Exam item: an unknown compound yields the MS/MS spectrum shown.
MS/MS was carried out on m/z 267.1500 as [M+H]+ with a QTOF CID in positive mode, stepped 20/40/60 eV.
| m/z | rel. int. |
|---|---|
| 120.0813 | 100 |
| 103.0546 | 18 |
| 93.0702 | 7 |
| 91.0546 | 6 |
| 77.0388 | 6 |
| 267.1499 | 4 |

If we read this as [M+H]+, the neutral should be 267.1500 - 1.0073 = 266.1427 Da.
Of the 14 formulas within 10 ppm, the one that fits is C17H18N2O (+3.0 ppm, RDBE 10).
Key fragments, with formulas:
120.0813 C8H10N+, loss of C9H9NO; phenylalanine immonium
103.0546 C8H7+, loss of C9H12N2O
93.0702 C7H9+, loss of C10H10N2O
91.0546 C7H7+, loss of C10H12N2O; benzyl/tropylium
77.0388 C6H5+, loss of C11H14N2O; phenyl
We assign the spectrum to 2-amino-1-(2,3-dihydro-1H-isoindol-2-yl)-3-phenylpropan-1-one, formula C17H18N2O, SMILES C(c1ccccc1)C(N)C(=O)N1Cc2ccccc2C1.
